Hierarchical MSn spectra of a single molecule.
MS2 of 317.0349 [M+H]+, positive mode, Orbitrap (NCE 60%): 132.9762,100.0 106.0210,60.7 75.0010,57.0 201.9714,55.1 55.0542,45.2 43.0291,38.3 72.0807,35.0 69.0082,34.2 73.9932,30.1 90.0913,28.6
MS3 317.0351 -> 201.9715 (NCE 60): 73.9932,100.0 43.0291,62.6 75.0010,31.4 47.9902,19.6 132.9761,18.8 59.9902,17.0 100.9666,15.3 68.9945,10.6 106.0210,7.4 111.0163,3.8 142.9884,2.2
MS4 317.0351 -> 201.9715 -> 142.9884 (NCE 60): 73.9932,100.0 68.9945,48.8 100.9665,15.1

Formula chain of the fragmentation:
C8H12F3N4O2S2+ -(C5H9NO2)-> C3H3F3N3S2+ -(CHNS)-> C2H2F3N2S+
FORMULA: C8H11F3N4O2S2
SMILES: CC(CO)CNC(=O)Nc1nnc(SC(F)(F)F)s1
